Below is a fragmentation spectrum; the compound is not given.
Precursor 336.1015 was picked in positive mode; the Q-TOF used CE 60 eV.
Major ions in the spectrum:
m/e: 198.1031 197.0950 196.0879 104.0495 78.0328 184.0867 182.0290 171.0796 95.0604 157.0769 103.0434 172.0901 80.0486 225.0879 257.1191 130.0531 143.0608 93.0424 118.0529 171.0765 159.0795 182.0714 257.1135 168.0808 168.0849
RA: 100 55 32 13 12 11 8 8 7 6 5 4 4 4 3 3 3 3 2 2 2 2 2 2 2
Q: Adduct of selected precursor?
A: [M+H]+
Q: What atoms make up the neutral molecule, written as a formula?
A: C15H17N3O4S
Q: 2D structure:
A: c1cc(-c2nnc3n2CC(C(=O)OC)CC3)cc(S(C)(=O)=O)c1
